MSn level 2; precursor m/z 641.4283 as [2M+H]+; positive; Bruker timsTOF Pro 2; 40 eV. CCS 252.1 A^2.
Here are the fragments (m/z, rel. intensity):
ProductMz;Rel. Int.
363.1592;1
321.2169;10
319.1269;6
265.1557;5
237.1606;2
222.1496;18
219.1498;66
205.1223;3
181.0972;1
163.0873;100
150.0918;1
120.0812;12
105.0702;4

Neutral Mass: 320.2100
Formula: C18H28N2O3
Fragments: 321.2169 C18H29N2O3+; 265.1557 C14H21N2O3+; 222.1496 C13H20NO2+; 219.1498 C13H19N2O+; 163.0873 C9H11N2O+; 120.0812 C8H10N+; 105.0702 C8H9+
Groups: urea, benzene ring
Smiles: CC(C)(C)NC(=O)NCc1cccc(COC2CCOCC2)c1
Name: 3-tert-butyl-1-({3-[(oxan-4-yloxy)methyl]phenyl}methyl)urea
